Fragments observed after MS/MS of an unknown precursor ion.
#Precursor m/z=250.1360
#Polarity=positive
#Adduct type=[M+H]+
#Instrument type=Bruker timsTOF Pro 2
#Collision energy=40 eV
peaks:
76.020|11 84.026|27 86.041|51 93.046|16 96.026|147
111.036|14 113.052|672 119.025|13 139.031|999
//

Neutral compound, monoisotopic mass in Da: 249.1277. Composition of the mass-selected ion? C13H17FN3O+. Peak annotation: 139.031 C6H4FN2O+, 113.052 C5H6FN2+, 96.026 C5H3FN+. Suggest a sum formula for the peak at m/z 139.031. C6H4FN2O+. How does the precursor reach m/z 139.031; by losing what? C7H13N. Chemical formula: C13H16FN3O. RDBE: 7. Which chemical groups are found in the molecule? urea, pyridine, aryl fluoride. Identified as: N-(5-fluoropyridin-3-yl)-1-azaspiro[3.4]octane-1-carboxamide. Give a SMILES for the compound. C1CCC2(C1)CCN2C(=O)Nc1cncc(F)c1.
